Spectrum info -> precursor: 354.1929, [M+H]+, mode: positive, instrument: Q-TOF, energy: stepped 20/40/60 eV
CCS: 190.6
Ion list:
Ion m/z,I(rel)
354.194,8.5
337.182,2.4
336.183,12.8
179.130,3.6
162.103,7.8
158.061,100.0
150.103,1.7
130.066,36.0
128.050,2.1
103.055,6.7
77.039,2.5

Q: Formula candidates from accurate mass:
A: C16H32FNO2S2 (-0.6 ppm), C19H23N5O2 (+1.3 ppm), C19H31NOS2 (+2.6 ppm), C15H31NO6S (-4.5 ppm), C14H23F4N5O (+5.0 ppm); 34 CHNOPSFCl formulas within 10 ppm
Q: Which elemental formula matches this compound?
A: C19H23N5O2
Q: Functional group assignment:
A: amide; alcohol; benzene ring; indole
Q: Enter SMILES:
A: Cc1nnc(C2CC(O)C(CNC(=O)c3ccc4ccn(C)c4c3)C2)[nH]1
